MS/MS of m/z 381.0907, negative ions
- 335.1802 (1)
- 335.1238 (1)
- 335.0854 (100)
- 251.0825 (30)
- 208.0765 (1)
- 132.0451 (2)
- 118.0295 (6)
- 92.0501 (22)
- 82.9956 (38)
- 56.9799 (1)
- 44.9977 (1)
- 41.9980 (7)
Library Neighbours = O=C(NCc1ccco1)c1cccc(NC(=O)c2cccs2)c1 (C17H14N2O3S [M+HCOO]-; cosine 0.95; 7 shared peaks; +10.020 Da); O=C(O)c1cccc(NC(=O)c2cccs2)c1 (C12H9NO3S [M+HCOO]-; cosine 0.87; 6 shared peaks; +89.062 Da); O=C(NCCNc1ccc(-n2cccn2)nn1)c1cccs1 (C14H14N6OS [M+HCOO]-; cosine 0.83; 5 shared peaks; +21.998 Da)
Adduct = [M+HCOO]-
Candidate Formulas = C11H20N4O4S2 (-0.3 ppm), C19H16N2O2S (-2.2 ppm), C8H21FN4O5S2 (-3.7 ppm), C19H13F5 (-3.7 ppm); 48 CHNOPSFCl formulas within 5 ppm
Formula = C19H16N2O2S
Fragments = 335.0854 C19H15N2O2S-; 251.0825 C15H11N2O2-; 118.0295 C7H4NO-; 92.0501 C6H6N-; 82.9956 C4H3S-; 41.9980 CNO-
Diagnostic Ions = 41.9980 = cyanate
Rdbe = 13
Groups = amide, benzene ring, thiophene
Smiles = Cc1cccc(NC(=O)c2cccc(NC(=O)c3cccs3)c2)c1
Instrument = Orbitrap ID-X
Collision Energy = merged NCE 15/20/60
